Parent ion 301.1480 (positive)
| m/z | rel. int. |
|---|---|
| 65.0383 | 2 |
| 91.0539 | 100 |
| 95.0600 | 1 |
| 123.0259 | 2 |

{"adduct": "[M+H]+", "neutral_mass": "300.1409", "candidate_formulas": "C16H20N4S (-0.5 ppm), C13H18F2N4O2 (+3.1 ppm), C13H26F2OS2 (+4.7 ppm); 16 CHNOPSFCl formulas within 5 ppm", "formula": "C16H20N4S", "smiles": "Cc1nsc(N2CC3CN(Cc4ccccc4)CC3C2)n1", "instrument": "Orbitrap ID-X", "collision_energy": "NCE 60"}
